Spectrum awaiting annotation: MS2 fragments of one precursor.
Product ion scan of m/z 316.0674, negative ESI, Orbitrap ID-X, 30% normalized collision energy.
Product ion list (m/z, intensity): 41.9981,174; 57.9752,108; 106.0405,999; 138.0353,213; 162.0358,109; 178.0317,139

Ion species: [M-H]-. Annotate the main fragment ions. 178.0317 C7H6N4S-, 162.0358 C9H5FNO-, 106.0405 C5H4N3-. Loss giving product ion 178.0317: C7H5FNO. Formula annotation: C14H12FN5OS. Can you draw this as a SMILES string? Cc1cc(N)nc(SCc2nnc(-c3ccc(F)cc3)o2)n1.
